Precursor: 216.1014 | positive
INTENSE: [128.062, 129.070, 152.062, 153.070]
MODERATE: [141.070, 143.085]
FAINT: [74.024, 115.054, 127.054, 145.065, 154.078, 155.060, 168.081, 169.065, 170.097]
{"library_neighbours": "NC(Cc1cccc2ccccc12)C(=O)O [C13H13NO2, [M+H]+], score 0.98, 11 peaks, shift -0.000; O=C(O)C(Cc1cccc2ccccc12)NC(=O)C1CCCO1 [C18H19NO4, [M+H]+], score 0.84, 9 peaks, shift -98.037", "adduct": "[M+H]+", "candidate_formulas": "C8H14ClN5 (+1.6 ppm), C13H13NO2 (-2.3 ppm), C5H15ClFN5O (-3.7 ppm), C8H13F4NO (+3.7 ppm), C6H10FN7O (+4.8 ppm)", "formula": "C13H13NO2", "fragments": "153.070 C12H9+, 152.062 C12H8+, 129.070 C10H9+", "groups": "carboxylic acid, primary amine, benzene ring", "smiles": "NC(Cc1ccc2ccccc2c1)C(=O)O", "name": "3-(2-Naphthyl)-L-alanine", "instrument": "Orbitrap ID-X", "collision_energy": "NCE 60%"}
